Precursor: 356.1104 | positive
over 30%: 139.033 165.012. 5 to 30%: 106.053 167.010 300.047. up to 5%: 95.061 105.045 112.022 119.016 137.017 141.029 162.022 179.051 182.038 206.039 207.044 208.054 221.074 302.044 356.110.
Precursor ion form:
[M+H]+
MONOISOTOPIC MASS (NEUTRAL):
355.1024
Formula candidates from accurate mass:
C15H21N3O3S2 (+1.9 ppm), C12H19F6NO2S (-2.7 ppm), C18H12F3N5 (-3.8 ppm), C17H19F2NO3S (-6.3 ppm), C9H17F4N3O7 (+8.1 ppm); 89 CHNOPSFCl formulas within 10 ppm
Molecular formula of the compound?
C15H21N3O3S2
What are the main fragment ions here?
300.047 C11H14N3O3S2+; 208.054 C9H10N3OS+; 165.012 C7H5N2OS+; 139.033 C6H7N2S+
Can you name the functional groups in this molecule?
amide, sulfone, thiophene, pyrazole
Which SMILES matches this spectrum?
Cc1nn(CC(C)C)c2sc(C(=O)NC3CCS(=O)(=O)C3)cc12
Identify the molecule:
N-(1,1-dioxo-1lambda6-thiolan-3-yl)-3-methyl-1-(2-methylpropyl)-1H-thieno[2,3-c]pyrazole-5-carboxamide
MS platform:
Bruker timsTOF Pro 2
CE:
40 eV
Collision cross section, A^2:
190.6
